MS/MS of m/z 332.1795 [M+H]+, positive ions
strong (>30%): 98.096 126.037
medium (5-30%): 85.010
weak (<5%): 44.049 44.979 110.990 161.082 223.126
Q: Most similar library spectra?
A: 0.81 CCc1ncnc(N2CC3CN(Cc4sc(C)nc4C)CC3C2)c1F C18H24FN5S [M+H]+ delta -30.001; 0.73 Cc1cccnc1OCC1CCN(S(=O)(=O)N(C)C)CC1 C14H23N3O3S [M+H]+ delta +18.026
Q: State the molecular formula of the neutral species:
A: C18H25N3OS
Q: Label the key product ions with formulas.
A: 126.037 C6H8NS+, 98.096 C6H12N+
Q: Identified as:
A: 4-({1-[(2,4-dimethyl-1,3-thiazol-5-yl)methyl]piperidin-3-yl}methoxy)-2-methylpyridine
Q: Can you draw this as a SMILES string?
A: Cc1cc(OCC2CCCN(Cc3sc(C)nc3C)C2)ccn1
Q: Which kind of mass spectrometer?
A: Orbitrap ID-X
Q: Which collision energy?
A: 60% (normalized)
